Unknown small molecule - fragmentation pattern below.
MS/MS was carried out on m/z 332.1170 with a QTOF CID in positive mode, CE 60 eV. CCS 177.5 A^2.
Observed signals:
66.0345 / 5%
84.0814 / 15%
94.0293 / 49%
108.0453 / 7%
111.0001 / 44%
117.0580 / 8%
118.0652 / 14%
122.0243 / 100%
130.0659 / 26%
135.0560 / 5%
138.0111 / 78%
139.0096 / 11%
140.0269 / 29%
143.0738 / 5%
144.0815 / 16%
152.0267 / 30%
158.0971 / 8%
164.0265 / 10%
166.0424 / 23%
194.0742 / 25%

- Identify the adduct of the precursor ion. [M+H]+
- Which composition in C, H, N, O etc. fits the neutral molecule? C17H18ClN3O2
- Structure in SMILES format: N(C(=O)c1ccc(O)nc1)C1CCCN(c2ccccc2Cl)C1
